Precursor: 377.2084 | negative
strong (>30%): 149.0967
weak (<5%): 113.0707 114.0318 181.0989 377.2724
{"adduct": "[M+HCOO]-", "formula": "C19H28N2O3", "rdbe": "7", "smiles": "CC(C)(C)c1ccc(OCCCC(=O)N2CCC(C(N)=O)C2)cc1", "name": "1-[4-(4-tert-butylphenoxy)butanoyl]pyrrolidine-3-carboxamide", "instrument": "Bruker timsTOF Pro 2", "collision_energy": "40 eV", "ccs": "200.8"}
